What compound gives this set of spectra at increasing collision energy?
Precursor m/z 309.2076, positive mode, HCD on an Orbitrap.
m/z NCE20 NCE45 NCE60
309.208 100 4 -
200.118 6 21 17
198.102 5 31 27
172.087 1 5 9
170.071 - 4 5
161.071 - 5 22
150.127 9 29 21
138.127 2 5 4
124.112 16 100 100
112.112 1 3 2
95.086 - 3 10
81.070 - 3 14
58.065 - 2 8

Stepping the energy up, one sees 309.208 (C19H25N4+) lose its lead to 124.112 (C8H14N+).
{"adduct": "[M+H]+", "fragments": "200.118 C12H14N3+; 198.102 C12H12N3+; 150.127 C10H16N+; 124.112 C8H14N+; 95.086 C7H11+; 81.070 C6H9+", "formula": "C19H24N4", "smiles": "N#Cc1cc2c(nc1N1CC(N3CC4CCCC4C3)C1)CCC2"}
